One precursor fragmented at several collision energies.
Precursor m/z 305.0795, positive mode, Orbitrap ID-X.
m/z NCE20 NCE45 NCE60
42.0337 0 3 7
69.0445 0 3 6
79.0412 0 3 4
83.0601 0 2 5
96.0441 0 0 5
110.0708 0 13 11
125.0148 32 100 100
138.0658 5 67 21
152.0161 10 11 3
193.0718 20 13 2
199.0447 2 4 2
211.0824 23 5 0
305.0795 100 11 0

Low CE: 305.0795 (C14H14ClN4O2+) most intense. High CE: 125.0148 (C7H6Cl+) most intense.
How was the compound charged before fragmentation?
[M+H]+
Main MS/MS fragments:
193.0718 C8H9N4O2+, 125.0148 C7H6Cl+
Anyone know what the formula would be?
C14H13ClN4O2
Enter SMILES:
Cn1cnc2c1c(=O)n(Cc1ccccc1Cl)c(=O)n2C
